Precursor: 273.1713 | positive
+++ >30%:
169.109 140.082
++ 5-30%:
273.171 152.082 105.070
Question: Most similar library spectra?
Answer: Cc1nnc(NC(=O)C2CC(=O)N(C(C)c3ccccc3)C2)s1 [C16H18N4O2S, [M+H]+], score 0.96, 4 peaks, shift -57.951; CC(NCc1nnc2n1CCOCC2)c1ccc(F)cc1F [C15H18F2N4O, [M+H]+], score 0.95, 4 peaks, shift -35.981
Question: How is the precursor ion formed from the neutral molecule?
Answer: [M+H]+
Question: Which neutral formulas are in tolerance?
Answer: C15H20N4O (+1.1 ppm), C15H28S2 (+2.9 ppm), C8H17FN10 (+6.8 ppm); 10 CHNOPSFCl formulas within 10 ppm
Question: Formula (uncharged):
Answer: C15H20N4O
Question: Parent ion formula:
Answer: C15H21N4O+
Question: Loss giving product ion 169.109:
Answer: C8H8
Question: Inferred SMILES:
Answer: CC(NCc1nnc2n1CCOCC2)c1ccccc1
Question: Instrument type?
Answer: Bruker timsTOF Pro 2
Question: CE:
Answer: 20 eV
Question: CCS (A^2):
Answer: 159.4
